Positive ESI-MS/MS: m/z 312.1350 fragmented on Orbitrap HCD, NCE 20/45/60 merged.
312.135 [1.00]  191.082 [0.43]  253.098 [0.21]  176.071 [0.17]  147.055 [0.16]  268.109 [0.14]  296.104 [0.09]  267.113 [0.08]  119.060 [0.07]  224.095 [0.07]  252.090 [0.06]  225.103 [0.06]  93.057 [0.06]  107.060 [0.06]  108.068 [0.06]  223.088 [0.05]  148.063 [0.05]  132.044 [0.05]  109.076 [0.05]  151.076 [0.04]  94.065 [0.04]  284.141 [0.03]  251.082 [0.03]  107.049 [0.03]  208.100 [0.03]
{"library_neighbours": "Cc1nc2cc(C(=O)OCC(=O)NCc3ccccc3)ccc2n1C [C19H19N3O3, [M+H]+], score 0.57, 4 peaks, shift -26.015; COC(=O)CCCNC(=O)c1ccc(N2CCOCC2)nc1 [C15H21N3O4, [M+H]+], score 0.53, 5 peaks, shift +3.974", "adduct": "[M+H]+", "formula": "C17H17N3O3", "precursor_ion": "C17H18N3O3+", "fragments": "253.098 C15H13N2O2+; 191.082 C10H11N2O2+; 176.071 C10H10NO2+", "class": "Organoheterocyclic compounds / Benzodiazepines", "name": "CFM-2", "smiles": "O(C)c1cc2c(cc1OC)CC(=O)NN=C2c1ccc(N)cc1"}
